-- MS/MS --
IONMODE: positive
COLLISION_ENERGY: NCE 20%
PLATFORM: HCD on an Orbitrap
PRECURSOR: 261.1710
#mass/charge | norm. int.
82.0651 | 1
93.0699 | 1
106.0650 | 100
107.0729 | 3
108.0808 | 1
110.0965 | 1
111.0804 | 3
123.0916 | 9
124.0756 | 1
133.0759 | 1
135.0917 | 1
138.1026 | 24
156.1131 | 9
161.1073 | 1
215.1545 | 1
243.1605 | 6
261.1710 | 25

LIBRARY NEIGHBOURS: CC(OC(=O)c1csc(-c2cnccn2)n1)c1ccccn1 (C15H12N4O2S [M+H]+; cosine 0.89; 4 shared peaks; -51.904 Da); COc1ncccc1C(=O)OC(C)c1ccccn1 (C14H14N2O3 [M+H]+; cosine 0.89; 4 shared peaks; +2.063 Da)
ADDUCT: [M+H]+
FORMULA: C14H20N4O
SMILES: CC(C)C(O)Cc1cn(C(C)c2ccccn2)nn1
